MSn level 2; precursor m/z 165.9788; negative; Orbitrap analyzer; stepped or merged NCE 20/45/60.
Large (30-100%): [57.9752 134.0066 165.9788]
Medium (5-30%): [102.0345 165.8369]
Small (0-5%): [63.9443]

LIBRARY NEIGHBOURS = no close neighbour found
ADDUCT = [M-H]-
FORMULA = C7H5NS2
FRAGMENTS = 134.0066 C7H4NS-
RDBE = 6
CLASS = Organoheterocyclic compounds > Benzothiazoles
GROUPS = thiol, benzene ring, thiazole
SMILES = Sc1nc2ccccc2s1
NAME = 2-mercaptobenzothiazole
